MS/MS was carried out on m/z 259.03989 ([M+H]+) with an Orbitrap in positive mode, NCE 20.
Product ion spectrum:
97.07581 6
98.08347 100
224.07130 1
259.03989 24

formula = C11H12Cl2N2O
class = Halobenzenes
smiles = CC(Oc1c(Cl)cccc1Cl)C1=NCCN1
name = Lofexidine
